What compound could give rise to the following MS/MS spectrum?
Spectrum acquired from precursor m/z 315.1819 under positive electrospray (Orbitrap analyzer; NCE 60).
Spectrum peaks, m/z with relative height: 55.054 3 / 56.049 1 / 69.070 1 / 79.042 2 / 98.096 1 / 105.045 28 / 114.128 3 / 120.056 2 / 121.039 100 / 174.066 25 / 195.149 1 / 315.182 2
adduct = [M+H]+
formula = C17H22N4O2
smiles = CC1(C)CCN(C(=O)CCc2nc(-c3ccncc3)no2)CC1
